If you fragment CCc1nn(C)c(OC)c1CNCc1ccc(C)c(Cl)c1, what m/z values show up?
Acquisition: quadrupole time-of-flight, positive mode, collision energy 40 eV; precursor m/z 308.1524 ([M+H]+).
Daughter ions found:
      peak_mz    norm. int.           Ion
      68.0499             3
      80.0503             5
      81.0574             5
      84.0438             4
      85.0517             4
      95.0357             2
      95.0484             2
      96.0820             2
     109.0766             6       C6H9N2+
     110.0620             9       C6H8NO+
     112.0768             6
     121.0759             3       C7H9N2+
     123.0576             5
     123.0939             2      C7H11N2+
     137.0723            14
     138.0792            82
     139.0318            11       C8H8Cl+
     139.0874             2     C7H11N2O+
     141.1022            24     C7H13N2O+
     153.1028           100     C8H13N2O+
CCS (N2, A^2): 164.8
